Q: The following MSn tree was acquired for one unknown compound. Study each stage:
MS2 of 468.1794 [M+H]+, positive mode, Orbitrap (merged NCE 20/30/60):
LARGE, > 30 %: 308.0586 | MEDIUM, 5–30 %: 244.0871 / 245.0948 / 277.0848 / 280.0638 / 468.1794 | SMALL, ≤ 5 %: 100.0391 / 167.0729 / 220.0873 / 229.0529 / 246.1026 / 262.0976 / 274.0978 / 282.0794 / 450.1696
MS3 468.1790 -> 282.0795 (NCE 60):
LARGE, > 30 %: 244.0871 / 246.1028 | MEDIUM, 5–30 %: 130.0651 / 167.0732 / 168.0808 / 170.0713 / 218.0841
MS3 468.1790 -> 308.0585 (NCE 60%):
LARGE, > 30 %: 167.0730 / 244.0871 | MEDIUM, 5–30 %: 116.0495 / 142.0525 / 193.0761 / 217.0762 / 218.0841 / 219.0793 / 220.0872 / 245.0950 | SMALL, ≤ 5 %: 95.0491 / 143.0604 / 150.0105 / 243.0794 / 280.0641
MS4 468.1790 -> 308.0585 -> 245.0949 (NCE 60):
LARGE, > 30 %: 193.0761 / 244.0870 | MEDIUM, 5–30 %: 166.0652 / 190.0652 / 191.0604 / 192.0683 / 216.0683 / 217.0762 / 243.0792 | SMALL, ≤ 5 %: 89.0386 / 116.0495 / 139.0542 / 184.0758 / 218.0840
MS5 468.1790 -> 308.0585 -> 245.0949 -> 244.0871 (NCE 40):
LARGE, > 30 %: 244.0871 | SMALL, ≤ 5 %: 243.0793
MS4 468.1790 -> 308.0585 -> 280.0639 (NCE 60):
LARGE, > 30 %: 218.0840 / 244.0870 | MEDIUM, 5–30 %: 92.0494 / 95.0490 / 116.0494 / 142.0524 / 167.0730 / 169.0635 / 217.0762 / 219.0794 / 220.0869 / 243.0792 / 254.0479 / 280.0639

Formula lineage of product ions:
C24H27ClN5O3+ -(C8H14N2O3)-> C16H13ClN3+
C24H27ClN5O3+ -(C7H16N2O2)-> C17H11ClN3O+ -(CClO)-> C16H11N3+ -(H)-> C16H10N3+
C24H27ClN5O3+ -(C7H16N2O2)-> C17H11ClN3O+ -(CO)-> C16H11ClN3+
1. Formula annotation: C24H26ClN5O3
2. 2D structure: O=C(CCCCCCNC(=O)c1cnc(N(c2ccccc2)c2ccccc2Cl)nc1)NO
3. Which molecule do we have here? Citarinostat
